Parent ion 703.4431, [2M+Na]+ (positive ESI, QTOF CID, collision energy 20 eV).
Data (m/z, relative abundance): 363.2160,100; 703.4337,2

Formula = C20H28N4O
Fragments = 363.2160 C20H28N4NaO+
